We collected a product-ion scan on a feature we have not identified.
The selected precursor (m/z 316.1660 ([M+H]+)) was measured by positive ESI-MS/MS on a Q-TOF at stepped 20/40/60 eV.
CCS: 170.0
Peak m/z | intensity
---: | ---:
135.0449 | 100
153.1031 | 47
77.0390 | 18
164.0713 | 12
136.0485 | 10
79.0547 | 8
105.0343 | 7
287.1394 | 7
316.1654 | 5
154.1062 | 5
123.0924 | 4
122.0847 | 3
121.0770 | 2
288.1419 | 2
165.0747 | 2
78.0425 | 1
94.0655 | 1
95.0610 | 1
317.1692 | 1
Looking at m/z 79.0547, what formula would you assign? C6H7+
The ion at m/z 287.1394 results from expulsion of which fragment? CH3N
Class-specific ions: 77.0390 = phenyl
Molecular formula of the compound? C17H21N3O3
rdbe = 9
What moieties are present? secondary amine; benzene ring; pyrazole
Deduced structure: Cn1nccc1C1OCCC1CNCc1cccc2c1OCO2
